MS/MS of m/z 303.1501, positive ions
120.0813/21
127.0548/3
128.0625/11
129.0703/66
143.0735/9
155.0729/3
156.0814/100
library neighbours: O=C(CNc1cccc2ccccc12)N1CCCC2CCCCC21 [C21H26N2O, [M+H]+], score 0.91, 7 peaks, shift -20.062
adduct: [M+H]+
formula: C20H18N2O
rdbe: 13
groups: amide, aniline nitrogen, benzene ring
smiles: c1cc(NCC(=O)N2CCc3ccccc32)c2ccccc2c1
instrument: Bruker timsTOF Pro 2
collision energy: 40 eV
